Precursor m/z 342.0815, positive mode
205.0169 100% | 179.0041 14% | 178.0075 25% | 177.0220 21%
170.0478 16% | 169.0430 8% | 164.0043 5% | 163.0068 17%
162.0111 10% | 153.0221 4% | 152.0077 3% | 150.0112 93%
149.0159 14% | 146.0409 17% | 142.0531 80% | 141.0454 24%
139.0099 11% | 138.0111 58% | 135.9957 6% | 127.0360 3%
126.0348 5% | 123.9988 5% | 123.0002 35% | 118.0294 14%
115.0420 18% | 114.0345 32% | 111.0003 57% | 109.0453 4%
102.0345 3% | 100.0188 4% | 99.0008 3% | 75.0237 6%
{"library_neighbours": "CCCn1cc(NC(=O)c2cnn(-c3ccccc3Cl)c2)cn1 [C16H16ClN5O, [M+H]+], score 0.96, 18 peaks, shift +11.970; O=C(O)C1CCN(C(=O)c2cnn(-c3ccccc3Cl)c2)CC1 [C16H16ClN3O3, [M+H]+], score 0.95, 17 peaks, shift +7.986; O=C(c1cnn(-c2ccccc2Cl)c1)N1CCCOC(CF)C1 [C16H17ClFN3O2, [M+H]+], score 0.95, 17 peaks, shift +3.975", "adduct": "[M+H]+", "formula": "C18H13ClFN3O", "fragments": "205.0169 C10H6ClN2O+; 177.0220 C9H6ClN2+; 162.0111 C9H5ClN+; 146.0409 C9H5FN+; 118.0294 C7H4NO+; 115.0420 C8H5N+; 109.0453 C7H6F+", "rdbe": "13", "smiles": "O=C(c1cnn(-c2ccccc2Cl)c1)N1CCc2ccc(F)cc21", "instrument": "Bruker timsTOF Pro 2", "collision_energy": "60 eV", "ccs": "179.2"}
